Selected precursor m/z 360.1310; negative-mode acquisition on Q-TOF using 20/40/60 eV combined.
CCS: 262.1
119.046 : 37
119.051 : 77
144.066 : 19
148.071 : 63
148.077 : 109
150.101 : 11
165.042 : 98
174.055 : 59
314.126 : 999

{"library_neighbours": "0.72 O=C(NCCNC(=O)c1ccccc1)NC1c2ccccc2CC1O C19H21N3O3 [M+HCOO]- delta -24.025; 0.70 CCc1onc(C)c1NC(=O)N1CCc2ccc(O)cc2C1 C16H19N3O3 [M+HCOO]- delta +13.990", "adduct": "[M+HCOO]-", "formula": "C15H17N5O3", "fragments": "314.126 C15H16N5O3-; 174.055 C10H8NO2-; 165.042 C6H5N4O2-; 148.077 C9H10NO-; 119.051 C8H7O-", "smiles": "C1CN(C(=O)Nc2cnn(CC(N)=O)c2)Cc2cc(O)ccc21"}
